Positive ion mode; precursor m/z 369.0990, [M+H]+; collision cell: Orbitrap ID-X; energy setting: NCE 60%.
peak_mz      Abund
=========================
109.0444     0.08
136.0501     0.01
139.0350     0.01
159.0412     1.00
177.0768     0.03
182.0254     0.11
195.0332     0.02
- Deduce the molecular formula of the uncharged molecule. C16H15F3N4OS
- Identify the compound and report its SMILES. c1(C(F)(F)F)cccc(CSc2n[nH]c3nc(=O)cc(CCC)n23)c1
